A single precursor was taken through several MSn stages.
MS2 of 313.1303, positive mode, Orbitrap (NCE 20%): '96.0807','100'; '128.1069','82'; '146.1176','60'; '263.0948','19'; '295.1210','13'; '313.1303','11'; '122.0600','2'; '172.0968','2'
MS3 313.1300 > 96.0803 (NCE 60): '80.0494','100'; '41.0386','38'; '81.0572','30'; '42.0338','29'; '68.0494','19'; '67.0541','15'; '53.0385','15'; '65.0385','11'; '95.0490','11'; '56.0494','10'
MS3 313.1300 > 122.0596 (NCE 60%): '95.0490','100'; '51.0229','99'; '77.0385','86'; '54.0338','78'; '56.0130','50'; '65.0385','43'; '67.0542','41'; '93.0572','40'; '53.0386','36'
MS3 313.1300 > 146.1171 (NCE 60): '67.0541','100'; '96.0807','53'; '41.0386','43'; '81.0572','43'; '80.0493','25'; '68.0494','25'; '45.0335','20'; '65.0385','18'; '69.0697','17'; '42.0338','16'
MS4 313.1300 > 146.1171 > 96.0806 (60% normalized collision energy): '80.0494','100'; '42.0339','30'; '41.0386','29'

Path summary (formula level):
C15H22ClN2O3+ -(C9H12ClNO3)-> C6H10N+
C15H22ClN2O3+ -(C8H14ClNO2)-> C7H8NO+
C15H22ClN2O3+ -(C8H6ClNO)-> C7H16NO2+ -(CH6O2)-> C6H10N+
Question: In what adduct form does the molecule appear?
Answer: [M+H]+
Question: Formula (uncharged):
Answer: C15H21ClN2O3
Question: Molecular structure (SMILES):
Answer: COCC1(O)CCN(C(=O)Nc2ccc(Cl)cc2C)CC1
